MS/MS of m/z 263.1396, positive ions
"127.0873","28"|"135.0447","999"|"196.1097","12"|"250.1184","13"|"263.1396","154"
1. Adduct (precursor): [M+H]+
2. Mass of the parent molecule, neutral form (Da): 262.1317
3. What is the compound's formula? C14H18N2O3
4. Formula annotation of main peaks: 135.0447 C8H7O2+
5. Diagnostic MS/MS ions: 135.0447 = methylenedioxybenzyl or methoxybenzoyl
6. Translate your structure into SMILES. O1COc2ccc(CN(C)C(=O)C3CCNC3)cc21
7. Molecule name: N-[(1,3-dioxaindan-5-yl)methyl]-N-methylpyrrolidine-3-carboxamide
8. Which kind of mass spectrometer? Bruker timsTOF Pro 2
9. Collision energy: 20 eV
10. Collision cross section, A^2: 163.0
